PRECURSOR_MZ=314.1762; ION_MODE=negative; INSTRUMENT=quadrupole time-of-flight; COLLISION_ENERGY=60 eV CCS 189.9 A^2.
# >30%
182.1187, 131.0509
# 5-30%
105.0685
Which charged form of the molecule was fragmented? [M-H]-. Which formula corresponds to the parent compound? C19H25NO3. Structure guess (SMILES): OC(=O)C1CCN(C(=O)Cc2cccc(C)c2)C2CCCCC12.
